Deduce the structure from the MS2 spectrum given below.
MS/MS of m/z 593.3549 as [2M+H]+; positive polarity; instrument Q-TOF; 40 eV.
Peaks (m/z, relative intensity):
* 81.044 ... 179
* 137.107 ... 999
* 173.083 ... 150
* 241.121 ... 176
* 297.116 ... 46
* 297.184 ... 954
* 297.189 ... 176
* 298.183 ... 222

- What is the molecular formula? C16H20N6
- Structural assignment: CC(C)(C)n1cc(CNc2nncn2-c2ccccc2)cn1
- Name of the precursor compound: N-[(1-tert-butyl-1H-pyrazol-4-yl)methyl]-4-phenyl-4H-1,2,4-triazol-3-amine
